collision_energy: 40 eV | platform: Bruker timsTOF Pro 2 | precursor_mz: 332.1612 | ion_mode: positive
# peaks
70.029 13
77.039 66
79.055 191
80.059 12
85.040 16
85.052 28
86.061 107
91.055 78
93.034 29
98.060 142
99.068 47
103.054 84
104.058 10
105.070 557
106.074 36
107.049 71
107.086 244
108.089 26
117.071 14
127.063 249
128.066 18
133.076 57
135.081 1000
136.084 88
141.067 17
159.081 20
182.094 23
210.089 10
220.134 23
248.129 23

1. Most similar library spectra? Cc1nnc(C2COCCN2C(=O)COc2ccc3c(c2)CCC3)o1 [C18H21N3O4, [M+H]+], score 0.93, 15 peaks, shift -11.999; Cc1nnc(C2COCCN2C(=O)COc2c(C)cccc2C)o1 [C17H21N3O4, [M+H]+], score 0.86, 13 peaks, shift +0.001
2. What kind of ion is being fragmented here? [M+H]+
3. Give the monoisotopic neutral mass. 331.1532
4. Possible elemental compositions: C12H24F3N3O2S (-0.6 ppm), C17H27ClFNS (+0.7 ppm), C17H21N3O4 (+2.2 ppm), C15H18FN7O (-5.3 ppm); 44 CHNOPSFCl formulas within 10 ppm
5. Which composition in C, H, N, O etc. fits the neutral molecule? C17H21N3O4
6. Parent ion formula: C17H22N3O4+
7. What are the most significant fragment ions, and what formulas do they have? 135.081 C9H11O+; 127.063 C6H9NO2+; 107.086 C8H11+; 105.070 C8H9+; 79.055 C6H7+
8. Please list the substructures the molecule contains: amide; benzene ring; morpholine
9. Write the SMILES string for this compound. n1nc(C)oc1C1COCCN1C(=O)COc1ccc(CC)cc1
10. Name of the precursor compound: 2-(4-ethylphenoxy)-1-[3-(5-methyl-1,3,4-oxadiazol-2-yl)morpholin-4-yl]ethan-1-one
